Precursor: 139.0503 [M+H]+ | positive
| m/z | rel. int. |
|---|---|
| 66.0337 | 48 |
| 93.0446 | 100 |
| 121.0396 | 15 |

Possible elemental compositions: C6H6N2O2 (+0.7 ppm). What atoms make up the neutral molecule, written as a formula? C6H6N2O2. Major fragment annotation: 121.0396 C6H5N2O+; 93.0446 C5H5N2+. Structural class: Imidazoles. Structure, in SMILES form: O=C(O)C=Cc1cnc[nH]1. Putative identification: urocanic acid. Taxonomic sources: Homo sapiens. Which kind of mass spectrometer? Orbitrap ID-X. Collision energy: NCE 60.
